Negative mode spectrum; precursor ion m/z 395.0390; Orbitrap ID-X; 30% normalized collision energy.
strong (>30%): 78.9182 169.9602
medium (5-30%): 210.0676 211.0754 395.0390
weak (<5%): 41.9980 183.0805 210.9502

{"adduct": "[M-H]-", "neutral_mass": "396.0473", "formula": "C20H17BrN2O2", "fragments": "211.0754 C14H11O2-, 169.9602 C6H5BrN-, 78.9182 Br-", "groups": "amide; alcohol; aniline nitrogen; benzene ring; aryl bromide", "smiles": "O=C(NNc1ccccc1Br)C(O)(c1ccccc1)c1ccccc1"}
